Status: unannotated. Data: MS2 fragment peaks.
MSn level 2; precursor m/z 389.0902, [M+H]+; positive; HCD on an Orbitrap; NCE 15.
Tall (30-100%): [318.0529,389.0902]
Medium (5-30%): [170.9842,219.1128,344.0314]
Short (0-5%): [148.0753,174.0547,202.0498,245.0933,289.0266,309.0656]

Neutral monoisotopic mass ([M+H]+): 389.0902 - 1.0073 = 388.0829 Da
Mass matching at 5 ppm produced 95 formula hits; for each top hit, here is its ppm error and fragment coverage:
C14H14F2N4O7 -0.3 ppm, 100%
C11H17N8O4PS -0.5 ppm, 100%
C19H17ClN2O5 +0.8 ppm, 99%
C12H17ClN8O3S -0.9 ppm, 100%
C18H17N2O6P +1.3 ppm, 99%
Tied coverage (C19H17ClN2O5 / C14H14F2N4O7). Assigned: C19H17ClN2O5 | +0.8 ppm | RDBE 12
Interpretation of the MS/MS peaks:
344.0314 C17H11ClNO5+, loss of dimethylamine or ethylamine (C2H7N)
318.0529 C16H13ClNO4+, loss of C3H5NO
219.1128 C12H15N2O2+, loss of C7H3ClO3
148.0753 C9H10NO+, loss of C10H8ClNO4
Parts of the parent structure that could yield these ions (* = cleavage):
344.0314 *C(=O)c1noc(-c2cc(Cl)c(O)cc2O)c1-c1ccc(OC)cc1
318.0529 *c1noc(-c2cc(Cl)c(O)cc2O)c1-c1ccc(OC)cc1
Solution: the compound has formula C19H17ClN2O5 and SMILES c1(-c2c(C(=O)NCC)noc2-c2cc(Cl)c(O)cc2O)ccc(OC)cc1.
Predicted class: Phenols / Benzenediols
